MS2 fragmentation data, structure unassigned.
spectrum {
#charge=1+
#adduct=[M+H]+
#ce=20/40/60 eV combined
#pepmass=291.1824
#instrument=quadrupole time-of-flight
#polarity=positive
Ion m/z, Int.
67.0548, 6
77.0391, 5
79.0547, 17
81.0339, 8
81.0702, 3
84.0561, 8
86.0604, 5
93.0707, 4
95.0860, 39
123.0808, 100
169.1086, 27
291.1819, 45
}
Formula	C15H22N4O2
Smiles	Cn1ncnc1C1COCCN1C(=O)C1C2CCCCC21
